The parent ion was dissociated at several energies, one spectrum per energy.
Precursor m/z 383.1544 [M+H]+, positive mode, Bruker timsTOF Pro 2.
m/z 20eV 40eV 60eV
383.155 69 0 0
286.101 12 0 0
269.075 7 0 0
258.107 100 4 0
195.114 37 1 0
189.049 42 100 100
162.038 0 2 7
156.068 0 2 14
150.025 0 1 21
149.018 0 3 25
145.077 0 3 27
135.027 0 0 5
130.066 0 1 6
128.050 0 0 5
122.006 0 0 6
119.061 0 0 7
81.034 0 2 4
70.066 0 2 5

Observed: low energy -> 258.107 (C14H16N3S+) base peak; high energy -> 189.049 (C10H9N2S+) base peak.
Fragments: 286.101 C15H16N3OS+; 258.107 C14H16N3S+; 195.114 C10H15N2O2+; 189.049 C10H9N2S+; 156.068 C10H8N2+; 150.025 C7H6N2S+; 149.018 C7H5N2S+; 145.077 C9H9N2+
Formula: C20H22N4O2S
Smiles: O=C(NCc1ccco1)C1CCCN1Cc1csc(Nc2ccccc2)n1
